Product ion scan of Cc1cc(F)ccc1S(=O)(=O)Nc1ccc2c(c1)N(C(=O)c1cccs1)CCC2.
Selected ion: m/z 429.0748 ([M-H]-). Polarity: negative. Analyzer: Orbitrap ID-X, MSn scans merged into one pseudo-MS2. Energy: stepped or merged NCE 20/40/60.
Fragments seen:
strong (>30%): 109.0460 127.0024 227.0285 255.0596
medium (5-30%): 41.9984 154.9972 173.0077 223.0877 256.0674 317.0762 401.0434 429.0750
